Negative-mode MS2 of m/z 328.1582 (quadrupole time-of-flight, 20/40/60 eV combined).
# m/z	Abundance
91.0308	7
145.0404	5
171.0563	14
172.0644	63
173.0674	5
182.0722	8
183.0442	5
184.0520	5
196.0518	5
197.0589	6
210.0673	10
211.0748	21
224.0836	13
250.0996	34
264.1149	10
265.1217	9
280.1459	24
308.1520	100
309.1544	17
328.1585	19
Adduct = [M-H]-
Formula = C17H20FN5O
Smiles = CC(CC(=O)Nc1cc(-n2nnnc2C2CC2)ccc1F)C1CC1
